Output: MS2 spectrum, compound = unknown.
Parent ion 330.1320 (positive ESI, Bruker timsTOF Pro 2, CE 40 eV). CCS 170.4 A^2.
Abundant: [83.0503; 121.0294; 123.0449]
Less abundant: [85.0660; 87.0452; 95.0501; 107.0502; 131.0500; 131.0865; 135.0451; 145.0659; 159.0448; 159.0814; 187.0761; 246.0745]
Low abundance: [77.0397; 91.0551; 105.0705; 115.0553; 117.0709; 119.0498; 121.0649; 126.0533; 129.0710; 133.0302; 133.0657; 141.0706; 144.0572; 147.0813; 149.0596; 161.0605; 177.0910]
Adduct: [M+H]+
Neutral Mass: 329.1239
Formula: C16H18F3NO3
Rdbe: 7
Name: 1-{2-[(oxolan-2-yl)methoxy]benzoyl}-3-(trifluoromethyl)azetidine
Smiles: O=C(c1ccccc1OCC1CCCO1)N1CC(C(F)(F)F)C1
